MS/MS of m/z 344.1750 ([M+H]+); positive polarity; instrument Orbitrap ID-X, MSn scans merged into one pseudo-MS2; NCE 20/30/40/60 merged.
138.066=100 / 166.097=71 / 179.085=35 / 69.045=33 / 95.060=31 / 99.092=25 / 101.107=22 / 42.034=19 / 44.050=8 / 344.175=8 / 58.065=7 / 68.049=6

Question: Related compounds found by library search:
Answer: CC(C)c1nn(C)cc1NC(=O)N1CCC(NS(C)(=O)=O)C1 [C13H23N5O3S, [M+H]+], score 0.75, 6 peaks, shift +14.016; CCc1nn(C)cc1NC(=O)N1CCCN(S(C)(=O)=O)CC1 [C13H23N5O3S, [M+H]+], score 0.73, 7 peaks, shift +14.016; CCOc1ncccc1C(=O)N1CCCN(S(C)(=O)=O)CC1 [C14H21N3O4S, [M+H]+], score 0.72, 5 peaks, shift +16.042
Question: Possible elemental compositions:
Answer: C14H25N5O3S (-0.3 ppm), C22H21N3O (-2.2 ppm), C15H18FN9 (+2.3 ppm), C14H23ClFN7 (-3.0 ppm), C13H29NO7S (+3.6 ppm); 21 CHNOPSFCl formulas within 5 ppm
Question: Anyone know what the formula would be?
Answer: C14H25N5O3S
Question: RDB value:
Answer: 5
Question: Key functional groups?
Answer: sulfonamide; urea; pyrazole
Question: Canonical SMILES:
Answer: CCn1nc(C)c(NC(=O)N2CCCN(S(C)(=O)=O)CC2)c1C
